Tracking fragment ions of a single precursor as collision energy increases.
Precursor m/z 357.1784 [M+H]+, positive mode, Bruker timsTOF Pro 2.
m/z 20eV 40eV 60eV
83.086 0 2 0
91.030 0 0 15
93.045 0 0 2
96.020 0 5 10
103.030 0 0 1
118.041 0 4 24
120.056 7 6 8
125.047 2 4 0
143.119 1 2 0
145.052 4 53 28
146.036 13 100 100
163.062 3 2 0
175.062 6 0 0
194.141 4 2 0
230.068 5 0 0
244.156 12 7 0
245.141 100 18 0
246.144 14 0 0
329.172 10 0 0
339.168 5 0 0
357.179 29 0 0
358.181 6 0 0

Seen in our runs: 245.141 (C13H17N4O+) tops the low-energy scan, 146.036 (C7H4N3O+) tops the high-energy scan.
- Best-fit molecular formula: C16H20N8O2
- Structure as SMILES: CC(C)(C)C(CNC(=O)c1c[nH]nn1)NC(=O)c1cnc2cccnn12
